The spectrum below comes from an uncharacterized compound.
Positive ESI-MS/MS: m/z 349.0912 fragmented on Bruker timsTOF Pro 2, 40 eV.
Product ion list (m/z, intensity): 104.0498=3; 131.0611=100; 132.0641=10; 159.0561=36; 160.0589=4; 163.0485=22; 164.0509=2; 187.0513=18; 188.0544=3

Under [M+H]+, neutral M equals 349.0912 - 1.0073 = 348.0839 Da.
Taking C16H11F3N4O2 from the 114 candidates at 10 ppm (+1.5 ppm error, RDBE 12).
Main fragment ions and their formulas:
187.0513 C10H7N2O2+, loss of C6H5F3N2
163.0485 C6H6F3N2+, loss of C10H6N2O2
Identified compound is 2-(2-oxo-1,2-dihydroquinoxalin-1-yl)-N-[4-(trifluoromethyl)pyridin-2-yl]acetamide; C16H11F3N4O2; O=C(Cn1c(=O)cnc2ccccc21)Nc1cc(C(F)(F)F)ccn1
